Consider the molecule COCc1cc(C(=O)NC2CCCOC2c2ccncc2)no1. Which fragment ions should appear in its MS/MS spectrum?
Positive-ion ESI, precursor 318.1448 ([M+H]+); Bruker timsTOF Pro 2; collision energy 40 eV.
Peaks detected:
MZ: 106.0659; 134.0605; 162.0919
Abundance: 5; 100; 66
